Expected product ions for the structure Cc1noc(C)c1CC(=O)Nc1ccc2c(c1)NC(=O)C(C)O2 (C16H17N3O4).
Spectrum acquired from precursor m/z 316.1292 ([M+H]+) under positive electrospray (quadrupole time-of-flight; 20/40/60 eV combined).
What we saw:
m/z,rel_int [%]
69.034,2
70.065,6
77.039,2
94.066,3
97.052,2
104.049,3
108.045,4
110.061,15
112.076,15
121.076,3
122.060,7
123.056,9
135.056,3
138.055,2
149.035,2
149.072,10
151.086,2
177.067,23
288.135,32
316.130,100
Ion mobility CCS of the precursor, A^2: 185.1
